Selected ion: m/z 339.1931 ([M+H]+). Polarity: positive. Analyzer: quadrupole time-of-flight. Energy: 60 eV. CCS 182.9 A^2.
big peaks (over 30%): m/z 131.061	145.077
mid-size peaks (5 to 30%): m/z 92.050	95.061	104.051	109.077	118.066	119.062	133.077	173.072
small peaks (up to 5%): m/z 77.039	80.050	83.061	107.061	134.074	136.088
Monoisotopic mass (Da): 338.1855
Elemental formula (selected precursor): C18H23N6O+
Main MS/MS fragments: 145.077 C9H9N2+, 133.077 C8H9N2+, 131.061 C8H7N2+, 95.061 C5H7N2+, 92.050 C6H6N+
Composition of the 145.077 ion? C9H9N2+
Mass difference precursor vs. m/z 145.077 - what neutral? C9H14N4O
Identify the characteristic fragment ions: 77.039 = phenyl
Deduce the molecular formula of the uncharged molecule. C18H22N6O
Note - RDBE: 11
Which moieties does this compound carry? amide; secondary amine; benzene ring; piperazine; imidazole; pyrazole
Output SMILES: Cc1nc2ccccc2n1CC(=O)N1CCNCC1c1cnn(C)c1
